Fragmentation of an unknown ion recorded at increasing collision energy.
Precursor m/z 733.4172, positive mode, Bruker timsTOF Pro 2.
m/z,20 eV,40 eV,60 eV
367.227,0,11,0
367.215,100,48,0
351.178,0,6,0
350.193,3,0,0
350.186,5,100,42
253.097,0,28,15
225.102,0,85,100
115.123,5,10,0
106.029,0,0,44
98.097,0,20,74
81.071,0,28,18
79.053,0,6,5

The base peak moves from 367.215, C21H27N4O2+, at the lowest energy to 225.102, C14H13N2O+, at the highest.
State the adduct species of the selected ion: [2M+H]+. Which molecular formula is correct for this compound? C21H26N4O2. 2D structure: NC1CCC(NC(=O)C(Cc2ccccc2)NC(=O)c2cccnc2)CC1.
